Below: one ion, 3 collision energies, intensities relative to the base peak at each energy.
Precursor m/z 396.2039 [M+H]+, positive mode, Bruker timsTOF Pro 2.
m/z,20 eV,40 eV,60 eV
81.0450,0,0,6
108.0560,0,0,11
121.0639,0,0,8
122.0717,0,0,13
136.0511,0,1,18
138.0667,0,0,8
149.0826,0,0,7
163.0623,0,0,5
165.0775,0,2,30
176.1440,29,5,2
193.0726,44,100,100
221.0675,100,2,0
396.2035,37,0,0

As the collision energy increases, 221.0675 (C9H9N4O3+) gives way to 193.0726 (C8H9N4O2+) as the dominant ion.
- Molecular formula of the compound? C21H25N5O3
- Propose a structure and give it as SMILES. Cn1cnc2c1c(=O)n(CC(=O)N1CCCCC1Cc1ccccc1)c(=O)n2C
